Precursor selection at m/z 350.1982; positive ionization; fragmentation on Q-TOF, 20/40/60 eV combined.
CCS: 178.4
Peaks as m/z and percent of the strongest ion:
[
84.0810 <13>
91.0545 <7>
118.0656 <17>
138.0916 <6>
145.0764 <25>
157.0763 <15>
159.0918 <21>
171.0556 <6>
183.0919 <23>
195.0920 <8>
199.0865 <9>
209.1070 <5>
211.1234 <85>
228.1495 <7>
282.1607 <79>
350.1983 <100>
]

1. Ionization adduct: [M+H]+
2. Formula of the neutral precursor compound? C20H23N5O
3. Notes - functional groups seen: amide, benzene ring, piperidine, imidazole
4. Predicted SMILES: O=C(CCn1ccnc1)N1CCCCC1c1nc(-c2ccccc2)c[nH]1
